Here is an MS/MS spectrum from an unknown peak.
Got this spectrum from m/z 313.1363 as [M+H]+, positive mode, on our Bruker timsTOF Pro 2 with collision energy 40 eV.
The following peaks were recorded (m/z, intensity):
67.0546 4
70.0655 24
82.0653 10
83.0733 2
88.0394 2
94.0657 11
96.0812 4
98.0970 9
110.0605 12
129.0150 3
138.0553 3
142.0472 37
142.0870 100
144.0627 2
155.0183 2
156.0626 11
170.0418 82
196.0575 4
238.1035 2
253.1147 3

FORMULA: C15H18F2N2O3
SMILES: COC(=O)N1CCCC(C(=O)N(C)c2cc(F)ccc2F)C1
NAME: methyl 3-[(2,5-difluorophenyl)(methyl)carbamoyl]piperidine-1-carboxylate
